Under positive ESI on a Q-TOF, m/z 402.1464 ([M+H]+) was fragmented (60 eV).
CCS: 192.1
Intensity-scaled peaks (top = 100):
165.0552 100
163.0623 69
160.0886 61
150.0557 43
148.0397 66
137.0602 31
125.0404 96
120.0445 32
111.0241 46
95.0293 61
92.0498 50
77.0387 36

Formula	C20H20FN3O5
Groups	amide, methoxy, benzene ring, aryl fluoride
Smiles	O=C(Nc1nonc1-c1ccc(OC)c(OC)c1)C(CC)Oc1ccc(F)cc1
Name	N-[4-(3,4-dimethoxyphenyl)-1,2,5-oxadiazol-3-yl]-2-(4-fluorophenoxy)butanamide
